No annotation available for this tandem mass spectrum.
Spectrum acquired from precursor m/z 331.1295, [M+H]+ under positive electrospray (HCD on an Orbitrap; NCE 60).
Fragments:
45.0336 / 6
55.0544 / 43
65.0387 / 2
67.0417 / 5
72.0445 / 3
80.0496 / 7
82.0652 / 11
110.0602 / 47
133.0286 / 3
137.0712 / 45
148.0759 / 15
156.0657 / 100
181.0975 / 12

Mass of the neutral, [M+H]+ basis: 331.1295 - 1.0073 = 330.1222 Da
We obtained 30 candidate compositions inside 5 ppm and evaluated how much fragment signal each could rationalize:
C10H18N8O3S -0.1 ppm, 100%
C14H19FN2O6 -1.5 ppm, 100%
C17H18N2O5 +2.0 ppm, 100%
C15H20F2N2O2S +2.6 ppm, 100%
C12H19ClN6O3 +4.6 ppm, 100%
Coverage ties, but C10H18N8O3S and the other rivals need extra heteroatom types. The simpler C17H18N2O5 is right (+2.0 ppm; RDBE 10).
Working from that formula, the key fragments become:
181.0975 C9H13N2O2+, loss of C8H6O3
148.0759 C9H10NO+, loss of C8H9NO4
137.0712 C7H9N2O+, loss of C10H10O4
110.0602 C6H8NO+, loss of C11H11NO4
82.0652 C5H8N+, loss of C12H11NO5
The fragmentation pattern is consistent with CCCc1nc(C(=O)N2CCOc3ccccc3C2C(=O)O)co1, formula C17H18N2O5.
